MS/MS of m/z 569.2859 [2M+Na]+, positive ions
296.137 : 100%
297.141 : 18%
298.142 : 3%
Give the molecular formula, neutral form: C15H19N3O2. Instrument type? Bruker timsTOF Pro 2. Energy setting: 60 eV. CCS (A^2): 230.6.
